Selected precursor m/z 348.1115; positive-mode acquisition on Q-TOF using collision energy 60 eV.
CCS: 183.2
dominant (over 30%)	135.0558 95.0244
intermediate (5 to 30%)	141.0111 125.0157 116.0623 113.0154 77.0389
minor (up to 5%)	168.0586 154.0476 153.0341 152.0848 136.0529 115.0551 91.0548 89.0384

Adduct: [M+H]+
Neutral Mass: 347.1037
Precursor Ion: C17H19ClN3O3+
Formula: C17H18ClN3O3
Groups: carboxylic acid, amide, benzene ring, pyrazole, aryl chloride
Smiles: CCC(NC(=O)c1cnn(C2CC2)c1)(C(=O)O)c1ccc(Cl)cc1
